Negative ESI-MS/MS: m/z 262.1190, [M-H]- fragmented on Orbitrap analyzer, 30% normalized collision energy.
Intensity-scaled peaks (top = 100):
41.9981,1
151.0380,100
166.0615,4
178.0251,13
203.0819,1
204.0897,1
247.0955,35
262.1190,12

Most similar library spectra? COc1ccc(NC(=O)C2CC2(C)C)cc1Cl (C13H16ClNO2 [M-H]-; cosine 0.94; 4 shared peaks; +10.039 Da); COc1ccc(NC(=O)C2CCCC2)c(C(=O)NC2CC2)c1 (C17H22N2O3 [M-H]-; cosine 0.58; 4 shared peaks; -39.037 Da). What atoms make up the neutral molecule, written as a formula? C13H17N3O3. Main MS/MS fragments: 247.0955 C12H13N3O3-; 178.0251 C7H4N3O3-; 166.0615 C7H8N3O2-; 151.0380 C6H5N3O2-. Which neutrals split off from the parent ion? CH3 (a methyl radical) to 247.0955. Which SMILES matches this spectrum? COc1ncc(NC(=O)C2CC2(C)C)cc1C(N)=O. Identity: 5-[(1S)-2,2-dimethylcyclopropaneamido]-2-methoxypyridine-3-carboxamide.
